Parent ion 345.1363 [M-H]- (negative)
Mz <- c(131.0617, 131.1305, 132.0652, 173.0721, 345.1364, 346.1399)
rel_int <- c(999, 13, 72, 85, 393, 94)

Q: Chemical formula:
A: C20H18N4O2
Q: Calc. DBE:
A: 14
Q: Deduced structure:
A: C(CCC(=O)Nc1ccc(CC#N)cc1)c1nc(-c2ccccc2)no1
Q: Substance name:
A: N-[4-(cyanomethyl)phenyl]-4-(3-phenyl-1,2,4-oxadiazol-5-yl)butanamide
Q: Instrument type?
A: Bruker timsTOF Pro 2
Q: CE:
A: stepped 20/40/60 eV
Q: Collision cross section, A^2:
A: 197.9
